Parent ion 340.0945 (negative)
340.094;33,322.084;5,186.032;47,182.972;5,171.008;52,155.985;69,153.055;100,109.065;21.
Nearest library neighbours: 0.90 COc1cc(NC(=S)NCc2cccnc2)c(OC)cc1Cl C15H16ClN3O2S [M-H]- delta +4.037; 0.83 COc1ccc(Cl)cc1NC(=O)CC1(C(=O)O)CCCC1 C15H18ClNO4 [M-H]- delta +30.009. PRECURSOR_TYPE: [M-H]-. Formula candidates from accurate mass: C18H11N7O (-2.1 ppm), C16H20ClNO5 (-3.6 ppm), C20H20ClNS (+3.7 ppm), C10H18ClF2N7S (+4.9 ppm); 37 CHNOPSFCl formulas within 5 ppm. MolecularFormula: C16H20ClNO5. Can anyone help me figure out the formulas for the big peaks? 186.032 C8H9ClNO2-, 153.055 C8H9O3-, 109.065 C7H9O-. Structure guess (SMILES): COc1cc(NC(=O)C2CCCCC2C(=O)O)c(OC)cc1Cl. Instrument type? Orbitrap ID-X. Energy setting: stepped or merged NCE 20/30/60.
